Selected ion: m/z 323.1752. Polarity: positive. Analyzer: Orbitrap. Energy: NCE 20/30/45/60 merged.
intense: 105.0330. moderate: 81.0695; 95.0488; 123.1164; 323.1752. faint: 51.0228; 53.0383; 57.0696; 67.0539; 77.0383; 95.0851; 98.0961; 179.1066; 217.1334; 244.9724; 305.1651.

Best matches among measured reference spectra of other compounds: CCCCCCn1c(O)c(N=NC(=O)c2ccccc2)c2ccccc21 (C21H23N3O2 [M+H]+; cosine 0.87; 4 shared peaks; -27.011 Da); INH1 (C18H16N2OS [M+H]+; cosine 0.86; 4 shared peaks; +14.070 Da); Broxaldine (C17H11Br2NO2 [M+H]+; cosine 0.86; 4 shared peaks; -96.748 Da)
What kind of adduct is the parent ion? [M+H]+
Formula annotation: C20H22N2O2
Functional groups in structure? amide, benzene ring, piperazine
SMILES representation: O=C(c1ccccc1)N1CC(C)N(C(=O)c2ccccc2)CC1C
